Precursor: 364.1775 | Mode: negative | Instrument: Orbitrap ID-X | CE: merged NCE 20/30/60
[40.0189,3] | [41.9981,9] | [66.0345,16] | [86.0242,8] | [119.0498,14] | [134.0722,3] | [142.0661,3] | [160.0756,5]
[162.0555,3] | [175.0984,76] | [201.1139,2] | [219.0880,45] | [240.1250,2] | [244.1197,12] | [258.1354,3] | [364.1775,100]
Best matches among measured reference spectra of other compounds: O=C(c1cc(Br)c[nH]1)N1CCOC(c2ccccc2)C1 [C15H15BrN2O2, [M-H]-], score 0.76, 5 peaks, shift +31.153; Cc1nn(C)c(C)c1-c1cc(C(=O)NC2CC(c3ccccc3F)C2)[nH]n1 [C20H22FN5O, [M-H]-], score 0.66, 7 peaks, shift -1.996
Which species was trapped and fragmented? [M-H]-
Which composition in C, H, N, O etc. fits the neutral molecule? C20H23N5O2
Which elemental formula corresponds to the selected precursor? C20H22N5O2-
Which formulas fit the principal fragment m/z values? 244.1197 C12H14N5O-; 175.0984 C9H11N4-; 160.0756 C8H8N4-; 134.0722 C7H8N3-; 119.0498 C8H7O-; 86.0242 C3H4NO2-; 66.0345 C4H4N-; 41.9981 CNO-
Structure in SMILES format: Cc1nn(C)c(C)c1-c1cc(C(=O)N2CCOC(c3ccccc3)C2)[nH]n1
